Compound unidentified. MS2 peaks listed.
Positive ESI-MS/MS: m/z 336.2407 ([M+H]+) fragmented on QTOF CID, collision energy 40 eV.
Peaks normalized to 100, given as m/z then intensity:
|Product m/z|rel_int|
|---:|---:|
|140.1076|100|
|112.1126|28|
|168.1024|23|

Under [M+H]+, neutral M equals 336.2407 - 1.0073 = 335.2334 Da.
Taking C17H29N5O2 from the 10 candidates at 10 ppm (+3.9 ppm error, RDBE 6).
Proposed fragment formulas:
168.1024 C9H14NO2+, loss of C8H16N4
140.1076 C8H14NO+, loss of C9H16N4O
112.1126 C7H14N+, loss of C10H16N4O2
Formula C17H29N5O2 - structure CN(C)C(CNC(=O)CN1CCCCCCC1=O)c1cnn(C)c1.
